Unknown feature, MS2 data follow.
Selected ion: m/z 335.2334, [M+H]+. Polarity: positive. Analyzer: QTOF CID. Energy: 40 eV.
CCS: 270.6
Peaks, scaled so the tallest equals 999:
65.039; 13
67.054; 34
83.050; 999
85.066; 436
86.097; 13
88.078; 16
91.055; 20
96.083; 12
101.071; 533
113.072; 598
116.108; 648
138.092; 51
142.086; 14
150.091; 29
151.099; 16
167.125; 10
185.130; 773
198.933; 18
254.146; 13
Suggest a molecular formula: C19H30N2O3
Structural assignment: c1ccc(C(C)(C)C)c(OCCNC(=O)N(C)C2CCOCC2)c1
